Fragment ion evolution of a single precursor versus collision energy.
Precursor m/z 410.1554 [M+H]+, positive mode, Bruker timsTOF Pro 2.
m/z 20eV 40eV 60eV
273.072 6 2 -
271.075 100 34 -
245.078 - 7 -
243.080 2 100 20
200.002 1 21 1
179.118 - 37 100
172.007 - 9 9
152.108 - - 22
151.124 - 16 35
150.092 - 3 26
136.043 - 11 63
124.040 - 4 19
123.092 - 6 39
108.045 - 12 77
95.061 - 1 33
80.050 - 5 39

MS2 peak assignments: 271.075 C11H15N2O4S+, 243.080 C10H15N2O3S+, 200.002 C7H6NO4S+, 136.043 C4H10NO2S+, 80.050 C5H6N+. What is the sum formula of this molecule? C19H24FN3O4S. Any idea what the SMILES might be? CCN(CC)S(=O)(=O)c1ccc(=O)n(CC(=O)NCCc2ccc(F)cc2)c1.
